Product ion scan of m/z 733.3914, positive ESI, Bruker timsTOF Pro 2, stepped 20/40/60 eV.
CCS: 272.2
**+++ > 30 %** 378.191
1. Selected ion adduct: [2M+Na]+
2. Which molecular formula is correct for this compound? C19H25N5O2
3. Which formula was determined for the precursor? C38H50N10NaO4+
4. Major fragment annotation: 378.191 C19H25N5NaO2+
5. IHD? 10
